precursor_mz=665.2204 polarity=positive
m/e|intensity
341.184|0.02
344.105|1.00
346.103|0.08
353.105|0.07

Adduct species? [2M+Na]+
MolecularFormula: C15H19N3O3S
Which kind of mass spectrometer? Bruker timsTOF Pro 2
Energy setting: stepped 20/40/60 eV
CCS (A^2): 253.5
